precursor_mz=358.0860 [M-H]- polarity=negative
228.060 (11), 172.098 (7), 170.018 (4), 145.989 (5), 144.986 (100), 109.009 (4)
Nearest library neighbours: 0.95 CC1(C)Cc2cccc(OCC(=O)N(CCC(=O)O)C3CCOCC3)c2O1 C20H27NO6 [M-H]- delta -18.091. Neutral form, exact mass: 359.0936. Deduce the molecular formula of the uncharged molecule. C16H19ClFNO5. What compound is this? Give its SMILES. O=C(O)CCN(C(=O)COc1ccc(F)c(Cl)c1)C1CCOCC1. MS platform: Bruker timsTOF Pro 2. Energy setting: 40 eV. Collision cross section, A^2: 193.2.
